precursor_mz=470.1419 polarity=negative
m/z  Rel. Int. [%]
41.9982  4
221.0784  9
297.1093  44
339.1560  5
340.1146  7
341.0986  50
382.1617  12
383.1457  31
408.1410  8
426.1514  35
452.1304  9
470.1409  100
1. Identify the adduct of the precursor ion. [M-H]-
2. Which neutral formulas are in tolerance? C13H23F6N7O3S (+1.0 ppm), C20H21N7O7 (-2.3 ppm), C19H24F6N3O2P (-3.9 ppm), C28H23ClFN3O (-4.7 ppm); 144 CHNOPSFCl formulas within 5 ppm
3. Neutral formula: C20H21N7O7
4. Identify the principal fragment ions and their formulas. 452.1304 C20H18N7O6-; 426.1514 C19H20N7O5-; 408.1410 C19H18N7O4-; 383.1457 C18H19N6O4-; 382.1617 C18H20N7O3-; 341.0986 C15H13N6O4-; 41.9982 CNO-
5. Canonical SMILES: Nc1nc(=O)c2c([nH]1)NCC1CN(c3ccc(C(=O)NC(CCC(=O)O)C(=O)O)cc3)C(=O)N21
6. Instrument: Orbitrap ID-X, MSn scans merged into one pseudo-MS2
7. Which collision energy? merged NCE 20/30/40/60
